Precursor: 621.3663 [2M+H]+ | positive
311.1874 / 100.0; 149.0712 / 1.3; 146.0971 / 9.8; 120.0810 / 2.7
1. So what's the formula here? C18H22N4O
2. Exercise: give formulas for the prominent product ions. 311.1874 C18H23N4O+, 146.0971 C10H12N+
3. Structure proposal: O=C(c1[nH]nc2c1CCCC2)N1CCCC(c2ccncc2)C1
4. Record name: 3-[3-(pyridin-4-yl)piperidine-1-carbonyl]-4,5,6,7-tetrahydro-2H-indazole
5. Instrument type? Bruker timsTOF Pro 2
6. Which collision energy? 40 eV
7. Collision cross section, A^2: 242.2
